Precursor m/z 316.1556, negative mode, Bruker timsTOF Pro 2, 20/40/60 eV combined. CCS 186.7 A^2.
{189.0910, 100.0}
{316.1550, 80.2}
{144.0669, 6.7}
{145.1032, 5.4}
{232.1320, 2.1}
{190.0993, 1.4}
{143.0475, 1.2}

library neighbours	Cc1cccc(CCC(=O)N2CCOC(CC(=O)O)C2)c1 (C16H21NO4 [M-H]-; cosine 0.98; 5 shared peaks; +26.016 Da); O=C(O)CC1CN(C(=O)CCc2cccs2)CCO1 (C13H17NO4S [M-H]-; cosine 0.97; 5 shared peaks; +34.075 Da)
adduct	[M-H]-
candidate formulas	C18H23NO4 (+0.5 ppm), C16H25F2NOS (+1.2 ppm), C19H24FNS (+4.8 ppm), C14H19N7O2 (+9.0 ppm); 26 CHNOPSFCl formulas within 10 ppm
formula	C18H23NO4
groups	carboxylic acid; amide; benzene ring; morpholine
smiles	O=C(O)CC1CN(C(=O)CC2CCCc3ccccc32)CCO1
